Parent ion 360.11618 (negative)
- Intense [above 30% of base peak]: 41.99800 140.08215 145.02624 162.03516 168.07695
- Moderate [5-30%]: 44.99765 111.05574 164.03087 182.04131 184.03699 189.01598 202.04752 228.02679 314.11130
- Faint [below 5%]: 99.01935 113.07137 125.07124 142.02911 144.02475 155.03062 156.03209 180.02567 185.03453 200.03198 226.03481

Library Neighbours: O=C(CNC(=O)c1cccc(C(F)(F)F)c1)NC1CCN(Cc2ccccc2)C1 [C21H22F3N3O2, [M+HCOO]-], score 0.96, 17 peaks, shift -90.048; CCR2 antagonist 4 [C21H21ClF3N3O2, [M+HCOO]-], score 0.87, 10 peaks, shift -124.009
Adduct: [M+HCOO]-
Formula: C14H16F3N3O2
Fragments: 314.11130 C14H15F3N3O2-, 168.07695 C7H10N3O2-, 164.03087 C9H4F2N-, 140.08215 C6H10N3O-, 41.99800 CNO-
Neutral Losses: CH2O2 (formic acid from the adduct) to 314.11130
Diagnostic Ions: 41.99800 = cyanate
Smiles: FC(F)(F)c1cccc(C(=O)NCC(=O)NC2CCNC2)c1
Instrument: Orbitrap ID-X
Collision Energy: NCE 60
